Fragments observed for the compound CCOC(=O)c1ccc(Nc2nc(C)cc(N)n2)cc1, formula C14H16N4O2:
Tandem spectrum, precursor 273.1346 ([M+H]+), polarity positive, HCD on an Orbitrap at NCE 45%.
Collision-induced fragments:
83.0602;8 119.0602;2 184.0869;7 [C11H10N3+] 199.0977;10 [C11H11N4+] 201.1133;29 [C11H13N4+] 210.0661;5 [C12H8N3O+] 227.0927;3 [C12H11N4O+] 245.1033;100 [C12H13N4O2+] 273.1346;7 [C14H17N4O2+]
